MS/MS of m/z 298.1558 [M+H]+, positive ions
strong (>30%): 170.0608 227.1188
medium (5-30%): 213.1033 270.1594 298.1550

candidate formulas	C8H21FN7O2P (+2.3 ppm), C17H19N3O2 (+2.7 ppm), C16H24ClNO2 (-3.5 ppm), C14H23ClF3N (+4.8 ppm), C9H23N5O4S (+4.9 ppm); 21 CHNOPSFCl formulas within 10 ppm
formula	C17H19N3O2
precursor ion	C17H20N3O2+
smiles	CC1C(=O)N(C)CCN1C(=O)c1ccc(C2(C#N)CC2)cc1
instrument	Bruker timsTOF Pro 2
collision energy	20 eV
ccs	179.0
